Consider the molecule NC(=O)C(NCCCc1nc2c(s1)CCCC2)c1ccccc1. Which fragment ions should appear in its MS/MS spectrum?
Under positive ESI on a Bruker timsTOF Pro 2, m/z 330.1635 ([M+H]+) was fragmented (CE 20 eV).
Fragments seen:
No.|peak_mz|Height [%]|assignment
1|180.085|100|C10H14NS+
2|182.080|5|
3|285.142|9|C17H21N2S+
4|330.164|59|C18H24N3OS+
